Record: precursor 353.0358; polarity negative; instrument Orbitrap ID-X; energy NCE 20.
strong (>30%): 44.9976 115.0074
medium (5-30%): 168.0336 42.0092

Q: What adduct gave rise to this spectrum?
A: [M+HCOO]-
Q: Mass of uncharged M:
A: 308.0375
Q: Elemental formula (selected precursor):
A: C9H9N10O2S2-
Q: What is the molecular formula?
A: C8H8N10S2
Q: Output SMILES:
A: Cn1nnnc1Sc1ccc(Sc2nnnn2C)nn1
